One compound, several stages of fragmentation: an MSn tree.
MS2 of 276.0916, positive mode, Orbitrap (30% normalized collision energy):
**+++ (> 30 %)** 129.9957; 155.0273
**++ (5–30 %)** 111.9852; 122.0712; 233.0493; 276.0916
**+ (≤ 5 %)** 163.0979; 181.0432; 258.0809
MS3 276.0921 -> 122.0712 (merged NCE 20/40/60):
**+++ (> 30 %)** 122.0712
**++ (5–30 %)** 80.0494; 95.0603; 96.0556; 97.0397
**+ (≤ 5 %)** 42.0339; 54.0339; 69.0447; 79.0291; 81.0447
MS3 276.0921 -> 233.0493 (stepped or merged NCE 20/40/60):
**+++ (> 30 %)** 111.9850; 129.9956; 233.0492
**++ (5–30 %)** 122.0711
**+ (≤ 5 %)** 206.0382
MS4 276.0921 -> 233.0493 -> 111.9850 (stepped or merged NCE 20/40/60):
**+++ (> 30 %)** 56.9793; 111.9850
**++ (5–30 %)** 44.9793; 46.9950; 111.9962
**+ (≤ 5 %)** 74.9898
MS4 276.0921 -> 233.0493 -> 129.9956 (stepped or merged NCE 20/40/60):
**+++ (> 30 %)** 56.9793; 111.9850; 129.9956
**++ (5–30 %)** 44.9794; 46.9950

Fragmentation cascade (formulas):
C12H14N5OS+ -(C6H6N2OS)-> C6H8N3+
C12H14N5OS+ -(C2H5N)-> C10H9N4OS+ -(C6H7N3)-> C4H2NOS+
Q: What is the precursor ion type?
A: [M+H]+
Q: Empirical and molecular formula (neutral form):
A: C12H13N5OS
Q: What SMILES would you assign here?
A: O=C(c1cscn1)N1CCN(c2ncccn2)CC1
